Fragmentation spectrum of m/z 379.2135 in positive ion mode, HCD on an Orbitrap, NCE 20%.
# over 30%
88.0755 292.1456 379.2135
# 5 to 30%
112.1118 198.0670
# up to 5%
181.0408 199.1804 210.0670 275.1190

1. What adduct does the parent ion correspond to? [M+H]+
2. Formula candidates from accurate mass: C14H28ClFN8O (+1.0 ppm), C19H27FN4O3 (-1.3 ppm), C14H27F5N4O2 (+2.1 ppm), C19H30ClF3N2 (+3.3 ppm), C14H30F4N4OS (-3.8 ppm); 26 CHNOPSFCl formulas within 5 ppm
3. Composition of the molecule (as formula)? C19H27FN4O3
4. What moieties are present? amide, tertiary amine, urea, benzene ring, morpholine, aryl fluoride
5. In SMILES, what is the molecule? NC(=O)c1ccc(F)c(NC(=O)NCC2(N3CCOCC3)CCCCC2)c1
